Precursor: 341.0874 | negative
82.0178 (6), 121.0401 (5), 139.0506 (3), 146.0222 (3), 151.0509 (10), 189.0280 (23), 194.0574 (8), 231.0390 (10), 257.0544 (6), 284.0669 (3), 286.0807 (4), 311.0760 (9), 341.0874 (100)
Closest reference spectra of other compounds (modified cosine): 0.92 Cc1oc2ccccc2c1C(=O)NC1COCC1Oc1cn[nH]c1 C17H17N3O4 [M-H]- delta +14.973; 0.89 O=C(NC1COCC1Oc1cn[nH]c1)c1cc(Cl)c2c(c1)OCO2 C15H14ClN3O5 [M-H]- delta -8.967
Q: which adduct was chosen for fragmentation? [M-H]-
Molecular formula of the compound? C14H13F3N4O3
Propose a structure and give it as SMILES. O=C(NC1COCC1Oc1cn[nH]c1)c1ccc(C(F)(F)F)cn1
Name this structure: N-[(3S,4S)-4-(1H-pyrazol-4-yloxy)oxolan-3-yl]-5-(trifluoromethyl)pyridine-2-carboxamide
Which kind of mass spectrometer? Bruker timsTOF Pro 2
Which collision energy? 20 eV
Collision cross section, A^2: 173.0
